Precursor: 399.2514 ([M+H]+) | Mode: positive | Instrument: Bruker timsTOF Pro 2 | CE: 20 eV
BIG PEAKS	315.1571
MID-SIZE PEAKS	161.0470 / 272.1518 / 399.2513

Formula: C21H30N6O2
Groups: amide; pyridine
Smiles: C=C(C)C(C)(C)C(=O)NC1CCCCCN(C(=O)c2cnc3c(c2)nnn3C)C1
Name: 2,2,3-trimethyl-N-(1-{3-methyl-3H-[1,2,3]triazolo[4,5-b]pyridine-6-carbonyl}azocan-3-yl)but-3-enamide
